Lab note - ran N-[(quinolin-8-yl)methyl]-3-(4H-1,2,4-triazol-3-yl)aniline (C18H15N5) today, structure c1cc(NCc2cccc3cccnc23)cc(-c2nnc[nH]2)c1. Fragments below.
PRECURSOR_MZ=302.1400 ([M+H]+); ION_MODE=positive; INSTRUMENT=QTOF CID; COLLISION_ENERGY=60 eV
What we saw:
DOMINANT: m/z 115.055 141.058 [C10H7N+] 142.066 [C10H8N+]
INTERMEDIATE: m/z 89.039 [C7H5+] 116.052
MINOR: m/z 140.050 [C10H6N+]
Collision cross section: 171.3
